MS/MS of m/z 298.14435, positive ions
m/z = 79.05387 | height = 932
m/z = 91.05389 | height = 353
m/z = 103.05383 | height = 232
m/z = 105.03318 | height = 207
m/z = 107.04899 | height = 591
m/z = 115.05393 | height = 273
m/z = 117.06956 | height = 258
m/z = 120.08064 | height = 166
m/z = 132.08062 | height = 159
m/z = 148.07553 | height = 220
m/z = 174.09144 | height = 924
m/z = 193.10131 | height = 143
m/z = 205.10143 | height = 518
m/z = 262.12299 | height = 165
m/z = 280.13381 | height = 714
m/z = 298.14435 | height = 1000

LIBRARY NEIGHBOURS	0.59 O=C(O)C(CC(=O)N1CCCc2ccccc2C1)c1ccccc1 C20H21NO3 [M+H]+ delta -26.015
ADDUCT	[M+H]+
FORMULA	C18H19NO3
FRAGMENTS	280.13381 C18H18NO2+, 205.10143 C16H13+, 174.09144 C11H12NO+, 107.04899 C7H7O+, 79.05387 C6H7+
DIAGNOSTIC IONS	91.05389 = benzyl/tropylium
CLASS	Organoheterocyclic compounds > Pyrrolidines
SMILES	CN1C(=O)C(O)C(c2ccccc2)C1C(O)c1ccccc1
NAME	L-Clausenamide
REPORTED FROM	Clausena lansium, Clausena dunniana and 1 more
INSTRUMENT	Orbitrap ID-X
COLLISION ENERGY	merged NCE 20/30/60
